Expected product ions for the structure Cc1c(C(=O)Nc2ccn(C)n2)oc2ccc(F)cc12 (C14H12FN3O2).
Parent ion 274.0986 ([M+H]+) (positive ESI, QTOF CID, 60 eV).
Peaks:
69.008 6
74.015 7
75.023 32
77.038 11
95.029 10
96.056 20
101.039 100
103.054 11
120.037 5
121.045 46
124.051 11
133.045 16
149.040 18
174.035 12
177.035 19
CCS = 161.3
